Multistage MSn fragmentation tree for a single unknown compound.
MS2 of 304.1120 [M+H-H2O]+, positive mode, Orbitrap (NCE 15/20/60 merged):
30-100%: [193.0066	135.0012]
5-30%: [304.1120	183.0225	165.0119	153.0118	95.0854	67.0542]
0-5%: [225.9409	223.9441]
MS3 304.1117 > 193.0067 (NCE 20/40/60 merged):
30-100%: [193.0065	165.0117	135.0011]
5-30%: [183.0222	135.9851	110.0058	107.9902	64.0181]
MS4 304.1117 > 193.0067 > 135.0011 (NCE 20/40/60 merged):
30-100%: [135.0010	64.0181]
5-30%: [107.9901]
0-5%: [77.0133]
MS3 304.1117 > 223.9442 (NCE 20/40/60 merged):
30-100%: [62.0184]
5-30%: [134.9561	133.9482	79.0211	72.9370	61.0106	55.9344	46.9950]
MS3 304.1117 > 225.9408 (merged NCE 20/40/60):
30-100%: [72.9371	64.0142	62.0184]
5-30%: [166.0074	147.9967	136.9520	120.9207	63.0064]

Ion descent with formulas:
C15H18N3O2S+ -(C7H13N)-> C8H5N2O2S+ -(C2H2O2)-> C6H3N2S+
{"formula": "C15H19N3O3S", "smiles": "O=C(Cn1cnc2sccc2c1=O)NCC1(O)CCCCC1"}
